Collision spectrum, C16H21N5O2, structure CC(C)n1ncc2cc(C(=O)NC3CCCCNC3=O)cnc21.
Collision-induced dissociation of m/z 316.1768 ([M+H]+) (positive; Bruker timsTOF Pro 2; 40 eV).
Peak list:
84.0812:33[C5H10N+] 118.0408:12[C6H4N3+] 146.0359:100[C7H4N3O+] 163.0621:8[C7H7N4O+] 188.0829:47[C10H10N3O+]
